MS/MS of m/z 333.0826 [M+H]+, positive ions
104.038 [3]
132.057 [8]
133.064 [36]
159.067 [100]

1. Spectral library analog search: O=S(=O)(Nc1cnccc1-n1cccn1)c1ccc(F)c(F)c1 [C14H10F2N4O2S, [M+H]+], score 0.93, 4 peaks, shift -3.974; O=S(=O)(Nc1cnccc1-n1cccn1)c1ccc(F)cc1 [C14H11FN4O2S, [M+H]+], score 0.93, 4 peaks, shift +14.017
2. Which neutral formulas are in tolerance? C15H13FN4O2S (+3.0 ppm), C9H16Cl2F2N6O (+6.8 ppm), C12H23ClFO3PS (-7.5 ppm); 88 CHNOPSFCl formulas within 10 ppm
3. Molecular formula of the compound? C15H13FN4O2S
4. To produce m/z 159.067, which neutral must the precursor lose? C7H7FO2S
5. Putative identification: 2-fluoro-4-methyl-N-[4-(1H-pyrazol-1-yl)pyridin-3-yl]benzene-1-sulfonamide
6. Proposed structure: Cc1ccc(S(=O)(=O)Nc2cnccc2-n2cccn2)c(F)c1
7. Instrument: Bruker timsTOF Pro 2
8. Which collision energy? 40 eV
9. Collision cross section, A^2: 171.1
